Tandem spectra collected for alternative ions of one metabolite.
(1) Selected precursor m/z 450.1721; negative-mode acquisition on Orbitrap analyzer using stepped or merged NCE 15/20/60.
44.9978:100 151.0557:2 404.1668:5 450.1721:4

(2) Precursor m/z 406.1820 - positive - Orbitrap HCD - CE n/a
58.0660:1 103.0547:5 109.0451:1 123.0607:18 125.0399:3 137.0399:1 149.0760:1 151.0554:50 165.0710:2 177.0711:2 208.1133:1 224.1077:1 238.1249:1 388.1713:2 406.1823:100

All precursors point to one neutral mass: 405.1739 from 450.1721 as [M+HCOO]-, 405.1747 from 406.1820 as [M+H]+.
So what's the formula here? C22H25F2NO4
Can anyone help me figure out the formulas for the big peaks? from the [M+HCOO]- precursor, 404.1668 C22H24F2NO4-
Class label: 1-benzopyrans
In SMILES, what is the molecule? OC(CNCC(O)C1CCc2cc(F)ccc2O1)C1CCc2cc(F)ccc2O1
Give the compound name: Levonebivolol
